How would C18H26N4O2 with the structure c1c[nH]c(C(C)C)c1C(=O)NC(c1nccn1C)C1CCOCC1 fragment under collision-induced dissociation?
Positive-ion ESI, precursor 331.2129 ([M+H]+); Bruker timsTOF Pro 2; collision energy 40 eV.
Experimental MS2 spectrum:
(80.050,3) (93.058,4) (95.061,3) (96.069,3) (108.081,15) (121.053,3) (136.076,100) (147.092,3) (149.108,38) (151.124,3) (161.108,12) (179.118,43)
